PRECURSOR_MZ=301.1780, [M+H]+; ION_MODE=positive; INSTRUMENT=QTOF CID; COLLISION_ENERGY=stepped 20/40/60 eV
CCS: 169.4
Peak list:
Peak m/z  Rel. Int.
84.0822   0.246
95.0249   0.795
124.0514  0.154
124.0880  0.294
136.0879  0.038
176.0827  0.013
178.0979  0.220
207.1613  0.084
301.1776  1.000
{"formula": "C15H20N6O", "smiles": "C1CC(N(C)c2ccc(C)nn2)CCN1C(=O)c1cc[nH]n1"}
